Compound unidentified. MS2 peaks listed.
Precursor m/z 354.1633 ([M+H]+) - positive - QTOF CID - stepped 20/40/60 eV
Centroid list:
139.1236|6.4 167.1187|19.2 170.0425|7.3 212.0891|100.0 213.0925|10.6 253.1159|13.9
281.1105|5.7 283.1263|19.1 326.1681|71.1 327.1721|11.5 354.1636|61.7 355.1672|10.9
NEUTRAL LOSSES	CO (carbon monoxide) to 326.1681
FORMULA	C17H21F2N3O3
SMILES	c1cc(OC(F)F)ccc1N1CCCC(N2CCN(C)C(=O)C2)C1=O
